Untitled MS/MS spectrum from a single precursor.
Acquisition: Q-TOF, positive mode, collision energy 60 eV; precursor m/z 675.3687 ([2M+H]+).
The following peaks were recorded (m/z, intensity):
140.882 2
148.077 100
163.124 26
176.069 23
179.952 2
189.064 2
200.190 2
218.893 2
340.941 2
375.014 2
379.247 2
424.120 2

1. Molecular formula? C20H23N3O2
2. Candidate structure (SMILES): C1CNC(C(=O)N2CCC(c3ccncc3)CC2)c2ccccc2O1
3. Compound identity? 5-[4-(pyridin-4-yl)piperidine-1-carbonyl]-2,3,4,5-tetrahydro-1,4-benzoxazepine
